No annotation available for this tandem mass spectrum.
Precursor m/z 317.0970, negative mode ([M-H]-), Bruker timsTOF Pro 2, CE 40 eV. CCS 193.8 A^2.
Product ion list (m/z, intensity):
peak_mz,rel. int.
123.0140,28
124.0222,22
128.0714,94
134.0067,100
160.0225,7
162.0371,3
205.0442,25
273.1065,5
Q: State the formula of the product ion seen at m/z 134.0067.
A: C7H4NS-
Q: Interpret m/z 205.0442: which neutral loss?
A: C6H8O2
Q: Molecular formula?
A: C16H18N2O3S
Q: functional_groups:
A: carboxylic acid, amide, benzene ring, pyrrolidine, thiazole
Q: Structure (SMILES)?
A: CC1(C(=O)O)CCN(C(=O)CCc2nc3ccccc3s2)C1
Q: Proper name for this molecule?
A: 1-[3-(1,3-benzothiazol-2-yl)propanoyl]-3-methylpyrrolidine-3-carboxylic acid
